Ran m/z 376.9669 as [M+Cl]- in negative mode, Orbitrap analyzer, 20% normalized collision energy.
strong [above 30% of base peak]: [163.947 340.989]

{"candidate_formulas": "C14H9Cl2FN2O3 (+0.2 ppm), C15H6F4O3S (+0.4 ppm), C15H7ClN4O2S (-1.0 ppm), C11H8FN4O4PS (-3.8 ppm); 64 CHNOPSFCl formulas within 5 ppm", "formula": "C14H9Cl2FN2O3", "fragments": "340.989 C14H8Cl2FN2O3-", "smiles": "COC(=O)c1cccc(NC(=O)c2cc(F)c(Cl)nc2Cl)c1"}
